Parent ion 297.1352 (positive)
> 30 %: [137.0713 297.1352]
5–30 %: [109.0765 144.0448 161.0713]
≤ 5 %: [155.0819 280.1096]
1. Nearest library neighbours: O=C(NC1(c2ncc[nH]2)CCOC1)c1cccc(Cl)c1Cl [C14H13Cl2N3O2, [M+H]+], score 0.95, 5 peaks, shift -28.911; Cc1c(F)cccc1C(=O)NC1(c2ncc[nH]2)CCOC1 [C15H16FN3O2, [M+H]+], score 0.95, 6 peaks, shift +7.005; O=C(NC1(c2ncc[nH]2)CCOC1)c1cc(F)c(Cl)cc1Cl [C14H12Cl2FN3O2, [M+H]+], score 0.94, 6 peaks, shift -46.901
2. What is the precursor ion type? [M+H]+
3. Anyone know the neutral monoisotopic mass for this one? 296.1273
4. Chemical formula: C16H16N4O2
5. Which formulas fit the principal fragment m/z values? 144.0448 C9H6NO+, 137.0713 C7H9N2O+, 109.0765 C6H9N2+
6. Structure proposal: Cc1cc(C#N)ccc1C(=O)NC1(c2ncc[nH]2)CCOC1
7. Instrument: Bruker timsTOF Pro 2
8. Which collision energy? 20 eV
9. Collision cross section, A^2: 175.3
